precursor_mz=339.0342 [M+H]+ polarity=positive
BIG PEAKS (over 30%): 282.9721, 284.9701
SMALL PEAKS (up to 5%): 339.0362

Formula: C14H15BrN2O3. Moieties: ester, benzene ring, pyrimidine, aryl bromide. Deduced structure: CC(C)(C)OC(=O)Cn1cnc2ccc(Br)cc2c1=O. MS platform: Bruker timsTOF Pro 2. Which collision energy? 20 eV. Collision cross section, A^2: 174.5.
